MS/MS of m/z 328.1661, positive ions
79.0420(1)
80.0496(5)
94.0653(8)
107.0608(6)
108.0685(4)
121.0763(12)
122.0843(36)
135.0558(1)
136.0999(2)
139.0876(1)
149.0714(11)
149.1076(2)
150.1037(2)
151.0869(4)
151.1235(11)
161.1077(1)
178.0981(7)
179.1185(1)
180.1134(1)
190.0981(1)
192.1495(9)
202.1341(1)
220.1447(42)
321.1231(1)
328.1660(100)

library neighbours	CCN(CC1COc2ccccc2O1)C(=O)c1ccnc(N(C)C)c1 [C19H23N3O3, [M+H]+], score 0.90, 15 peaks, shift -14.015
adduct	[M+H]+
formula	C18H21N3O3
fragments	220.1447 C12H18N3O+; 192.1495 C11H18N3+; 149.0714 C8H9N2O+; 122.0843 C7H10N2+; 121.0763 C7H9N2+
smiles	CN(CC1COc2ccccc2O1)C(=O)c1ccnc(N(C)C)c1
name	N-[(2,3-dihydro-1,4-benzodioxin-2-yl)methyl]-2-(dimethylamino)-N-methylpyridine-4-carboxamide
instrument	Bruker timsTOF Pro 2
collision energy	20/40/60 eV combined
ccs	172.5
